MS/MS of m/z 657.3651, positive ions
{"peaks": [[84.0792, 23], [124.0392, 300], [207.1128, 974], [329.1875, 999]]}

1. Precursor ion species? [2M+H]+
2. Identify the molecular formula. C19H24N2O3
3. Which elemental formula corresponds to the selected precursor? C38H49N4O6+
4. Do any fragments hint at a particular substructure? 84.0792 = tetrahydropyridinium (piperidine type)
5. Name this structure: 1-(3,5-dimethyl-1,2-oxazole-4-carbonyl)-4-(2,5-dimethylphenoxy)piperidine
6. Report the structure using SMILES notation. Cc1ccc(C)c(OC2CCN(C(=O)c3c(C)noc3C)CC2)c1
7. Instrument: Bruker timsTOF Pro 2
8. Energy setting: 40 eV
9. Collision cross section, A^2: 277.4
